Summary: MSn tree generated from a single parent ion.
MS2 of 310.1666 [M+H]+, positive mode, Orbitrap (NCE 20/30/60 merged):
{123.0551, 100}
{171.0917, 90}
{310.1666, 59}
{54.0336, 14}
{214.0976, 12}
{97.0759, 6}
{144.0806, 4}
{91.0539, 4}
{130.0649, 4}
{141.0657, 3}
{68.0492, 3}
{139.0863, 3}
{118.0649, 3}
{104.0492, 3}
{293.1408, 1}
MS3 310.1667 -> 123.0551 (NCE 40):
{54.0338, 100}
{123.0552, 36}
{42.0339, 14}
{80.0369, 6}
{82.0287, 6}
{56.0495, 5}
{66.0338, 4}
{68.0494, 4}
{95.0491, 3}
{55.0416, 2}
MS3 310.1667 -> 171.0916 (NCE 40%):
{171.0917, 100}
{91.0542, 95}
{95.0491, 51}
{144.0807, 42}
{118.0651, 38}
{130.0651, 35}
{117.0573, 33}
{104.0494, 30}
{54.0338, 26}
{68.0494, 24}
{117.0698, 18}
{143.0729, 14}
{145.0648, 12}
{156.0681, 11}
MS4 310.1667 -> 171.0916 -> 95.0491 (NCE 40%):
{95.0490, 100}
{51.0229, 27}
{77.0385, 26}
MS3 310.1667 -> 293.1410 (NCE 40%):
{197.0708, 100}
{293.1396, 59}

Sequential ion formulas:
C17H20N5O+ -(C11H13N3)-> C6H7N2O+
C17H20N5O+ -(C6H9N3O)-> C11H11N2+
C17H20N5O+ -(H3N)-> C17H17N4O+
{"formula": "C17H19N5O", "smiles": "Cc1cc(C(=O)NCCc2ccn(-c3ccccc3)n2)n(C)n1"}
